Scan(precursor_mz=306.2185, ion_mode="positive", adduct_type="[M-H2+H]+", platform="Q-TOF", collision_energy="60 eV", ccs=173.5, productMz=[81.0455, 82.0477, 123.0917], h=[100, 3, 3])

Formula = C17H29N3O2
Name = (2-{[1-(propan-2-yl)-1H-pyrazol-3-yl]methyl}-9-oxa-2-azaspiro[5.5]undecan-3-yl)methanol
Smiles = CC(C)n1ccc(CN2CC3(CCOCC3)CCC2CO)n1
